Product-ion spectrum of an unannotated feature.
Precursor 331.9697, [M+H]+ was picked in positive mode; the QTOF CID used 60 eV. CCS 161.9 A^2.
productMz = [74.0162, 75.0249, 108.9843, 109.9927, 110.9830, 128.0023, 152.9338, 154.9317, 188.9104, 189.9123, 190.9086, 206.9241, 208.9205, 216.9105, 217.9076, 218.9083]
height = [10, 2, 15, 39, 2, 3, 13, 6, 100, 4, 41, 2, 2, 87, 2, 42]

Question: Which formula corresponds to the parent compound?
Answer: C12H11BrClNO3
Question: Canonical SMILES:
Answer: O=C(NC1(C(=O)O)CCC1)c1cc(Br)ccc1Cl
